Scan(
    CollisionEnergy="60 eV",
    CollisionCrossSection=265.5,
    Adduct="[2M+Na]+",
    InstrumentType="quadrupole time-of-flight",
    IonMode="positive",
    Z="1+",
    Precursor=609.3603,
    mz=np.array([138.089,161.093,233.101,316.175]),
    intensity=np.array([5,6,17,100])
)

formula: C14H23N5O2
smiles: O1CCCC1C(C)NC(=O)c1cn(C2CCNCC2)nn1
name: N-[1-(oxolan-2-yl)ethyl]-1-(piperidin-4-yl)-1H-1,2,3-triazole-4-carboxamide
